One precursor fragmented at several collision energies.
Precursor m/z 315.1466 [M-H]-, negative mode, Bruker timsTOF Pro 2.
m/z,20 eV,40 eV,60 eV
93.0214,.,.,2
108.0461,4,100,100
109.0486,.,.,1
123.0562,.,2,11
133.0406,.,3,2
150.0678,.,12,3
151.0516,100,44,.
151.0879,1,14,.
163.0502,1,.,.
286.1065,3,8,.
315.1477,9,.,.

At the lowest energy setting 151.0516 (C7H7N2O2-) is the base peak; at the highest, 108.0461 (C6H6NO-) is.
- Assign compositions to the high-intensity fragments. 151.0879 C8H11N2O-, 151.0516 C7H7N2O2-, 150.0678 C7H8N3O-, 123.0562 C6H7N2O-, 108.0461 C6H6NO-
- What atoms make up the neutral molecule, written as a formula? C16H20N4O3
- Known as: N-[(5,6-diethyl-3-oxo-2,3-dihydropyridazin-4-yl)methyl]-6-hydroxy-4-methylpyridine-2-carboxamide
- Annotated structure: CCc1n[nH]c(=O)c(CNC(=O)c2cc(C)cc(O)n2)c1CC
